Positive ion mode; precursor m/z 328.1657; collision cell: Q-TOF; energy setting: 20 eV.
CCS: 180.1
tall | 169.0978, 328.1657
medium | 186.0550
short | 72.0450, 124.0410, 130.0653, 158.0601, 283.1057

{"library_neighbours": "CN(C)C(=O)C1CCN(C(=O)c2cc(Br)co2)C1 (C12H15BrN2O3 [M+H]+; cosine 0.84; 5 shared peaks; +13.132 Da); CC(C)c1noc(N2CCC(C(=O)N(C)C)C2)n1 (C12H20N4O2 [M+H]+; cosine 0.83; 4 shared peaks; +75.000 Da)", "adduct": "[M+H]+", "neutral_mass": "327.1583", "formula": "C18H21N3O3", "fragments": "186.0550 C11H8NO2+; 169.0978 C8H13N2O2+", "smiles": "n1c(-c2ccccc2)oc(C(=O)N2CCC(C(=O)N(C)C)C2)c1C", "name": "N,N-dimethyl-1-(4-methyl-2-phenyl-1,3-oxazole-5-carbonyl)pyrrolidine-3-carboxamide"}
